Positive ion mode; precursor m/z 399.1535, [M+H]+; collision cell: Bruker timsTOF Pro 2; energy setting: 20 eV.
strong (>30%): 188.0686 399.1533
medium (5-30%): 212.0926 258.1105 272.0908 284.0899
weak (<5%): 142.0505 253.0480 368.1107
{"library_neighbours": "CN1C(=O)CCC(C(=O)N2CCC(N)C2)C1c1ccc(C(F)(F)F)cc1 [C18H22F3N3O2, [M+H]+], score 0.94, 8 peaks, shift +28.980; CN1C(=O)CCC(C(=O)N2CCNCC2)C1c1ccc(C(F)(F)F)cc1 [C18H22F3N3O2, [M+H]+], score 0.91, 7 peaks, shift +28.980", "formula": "C19H21F3N2O4", "smiles": "FC(F)(F)c1ccc(C2C(C(=O)N3CCC(C(=O)O)C3)CCC(=O)N2C)cc1"}
